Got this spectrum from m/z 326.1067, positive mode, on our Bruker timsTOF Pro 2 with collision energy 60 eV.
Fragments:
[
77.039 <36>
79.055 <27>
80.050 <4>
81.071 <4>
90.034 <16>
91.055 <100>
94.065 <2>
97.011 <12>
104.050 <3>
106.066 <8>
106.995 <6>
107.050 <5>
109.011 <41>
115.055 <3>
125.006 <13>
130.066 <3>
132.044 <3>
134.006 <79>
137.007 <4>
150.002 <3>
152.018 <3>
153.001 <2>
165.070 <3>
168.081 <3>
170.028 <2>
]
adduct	[M+H]+
formula	C15H19NO5S
precursor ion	C15H20NO5S+
fragments	109.011 C6H5S+, 91.055 C7H7+, 77.039 C6H5+
smiles	COCc1ccccc1S(=O)(=O)N1C2CCC1C(C(=O)O)C2
